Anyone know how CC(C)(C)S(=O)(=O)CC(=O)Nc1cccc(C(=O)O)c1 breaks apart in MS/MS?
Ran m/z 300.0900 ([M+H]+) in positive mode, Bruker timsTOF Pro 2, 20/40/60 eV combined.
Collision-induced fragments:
DOMINANT	180.066, 162.055
INTERMEDIATE	134.061, 120.045, 94.066, 92.050, 77.040
MINOR	138.055, 106.066, 93.034, 91.055
CCS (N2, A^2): 173.3
